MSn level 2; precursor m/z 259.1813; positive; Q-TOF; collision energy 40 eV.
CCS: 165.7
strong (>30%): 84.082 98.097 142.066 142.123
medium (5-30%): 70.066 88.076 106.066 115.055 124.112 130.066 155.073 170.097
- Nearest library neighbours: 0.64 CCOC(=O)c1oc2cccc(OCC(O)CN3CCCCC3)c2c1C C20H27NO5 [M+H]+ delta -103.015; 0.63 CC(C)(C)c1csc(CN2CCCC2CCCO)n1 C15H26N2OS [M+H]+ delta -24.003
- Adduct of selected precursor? [M+H]+
- Possible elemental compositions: C16H22N2O (+3.1 ppm), C11H22F4N2 (+8.2 ppm), C9H19FN8 (+9.1 ppm); 8 CHNOPSFCl formulas within 10 ppm
- Formula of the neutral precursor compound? C16H22N2O
- Calculated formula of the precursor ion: C16H23N2O+
- Identify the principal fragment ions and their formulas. 142.123 C8H16NO+, 142.066 C10H8N+, 130.066 C9H8N+, 98.097 C6H12N+, 84.082 C5H10N+
- Class-specific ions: 130.066 = indolylmethyl (quinolinium); 84.082 = tetrahydropyridinium (piperidine type)
- What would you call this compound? (2R)-1-[4-(1H-indol-3-yl)piperidin-1-yl]propan-2-ol
- Inferred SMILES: c12ccccc1[nH]cc2C1CCN(CC(C)O)CC1
